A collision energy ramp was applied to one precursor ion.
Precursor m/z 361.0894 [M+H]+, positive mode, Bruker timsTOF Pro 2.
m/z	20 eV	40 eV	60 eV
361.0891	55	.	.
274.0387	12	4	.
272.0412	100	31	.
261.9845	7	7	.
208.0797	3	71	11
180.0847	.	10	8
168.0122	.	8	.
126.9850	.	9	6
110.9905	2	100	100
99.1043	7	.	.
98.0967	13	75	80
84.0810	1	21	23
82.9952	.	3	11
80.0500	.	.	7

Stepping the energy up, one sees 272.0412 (C11H14NO3S2+) lose its lead to 110.9905 (C5H3OS+).
- Main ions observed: 272.0412 C11H14NO3S2+, 110.9905 C5H3OS+, 98.0967 C6H12N+, 84.0810 C5H10N+, 82.9952 C4H3S+
- Which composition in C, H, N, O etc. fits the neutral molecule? C14H20N2O5S2
- Best-matching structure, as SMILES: CC1CCN(S(=O)(=O)c2ccc(C(=O)NC(C)C(=O)O)s2)CC1
